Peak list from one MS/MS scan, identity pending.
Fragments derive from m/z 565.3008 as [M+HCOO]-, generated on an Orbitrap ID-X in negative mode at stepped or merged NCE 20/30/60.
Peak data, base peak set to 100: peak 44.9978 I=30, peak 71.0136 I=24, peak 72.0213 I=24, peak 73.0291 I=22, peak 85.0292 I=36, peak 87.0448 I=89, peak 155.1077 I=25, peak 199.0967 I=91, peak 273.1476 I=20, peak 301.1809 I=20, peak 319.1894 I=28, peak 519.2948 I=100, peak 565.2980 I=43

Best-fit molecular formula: C29H44O8. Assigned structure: CC1OC(=O)C(C)C1CC(O)C(C)(O)C1CCC2(O)C3=CC(=O)C4CC(O)C(O)CC4(C)C3CCC12C. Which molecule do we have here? Cyasterone. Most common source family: Lamiaceae.
